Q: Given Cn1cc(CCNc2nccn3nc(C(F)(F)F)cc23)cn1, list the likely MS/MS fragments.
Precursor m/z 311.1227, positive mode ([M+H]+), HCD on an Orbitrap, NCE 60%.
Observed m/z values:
#Mass,norm. int.
42.034,147
56.049,63
67.041,78
68.049,184
81.044,34
82.065,163
83.060,78
109.076,1000
